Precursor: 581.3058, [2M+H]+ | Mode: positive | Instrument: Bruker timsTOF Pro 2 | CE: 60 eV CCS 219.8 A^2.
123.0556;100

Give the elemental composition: C13H18N6O2. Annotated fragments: 123.0556 C6H7N2O+. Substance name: 5-[1-(1,5-dimethyl-1H-pyrazole-4-carbonyl)piperidin-4-yl]-2,3-dihydro-1H-1,2,4-triazol-3-one. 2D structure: Cc1c(C(=O)N2CCC(c3nc(=O)[nH][nH]3)CC2)cnn1C.
